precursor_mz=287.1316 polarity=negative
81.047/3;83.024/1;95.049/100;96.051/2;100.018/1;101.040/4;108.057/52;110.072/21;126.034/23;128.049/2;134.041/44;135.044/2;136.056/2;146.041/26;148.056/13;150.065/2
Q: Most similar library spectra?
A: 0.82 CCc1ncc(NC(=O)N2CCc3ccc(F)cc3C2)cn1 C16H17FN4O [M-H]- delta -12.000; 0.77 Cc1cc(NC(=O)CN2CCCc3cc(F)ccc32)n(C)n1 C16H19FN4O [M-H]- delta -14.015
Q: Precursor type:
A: [M-H]-
Q: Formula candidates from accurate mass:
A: C15H17FN4O (+0.8 ppm), C7H21FN6O3S (+3.1 ppm), C18H16N4 (+4.8 ppm), C8H14F2N10 (+6.2 ppm), C17H20O4 (+9.4 ppm); 24 CHNOPSFCl formulas within 10 ppm
Q: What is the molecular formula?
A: C15H17FN4O
Q: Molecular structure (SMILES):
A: Cc1cc(NC(=O)CN2CCc3ccc(F)cc32)n(C)n1
Q: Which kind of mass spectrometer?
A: Bruker timsTOF Pro 2
Q: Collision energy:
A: 60 eV
Q: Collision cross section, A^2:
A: 171.4
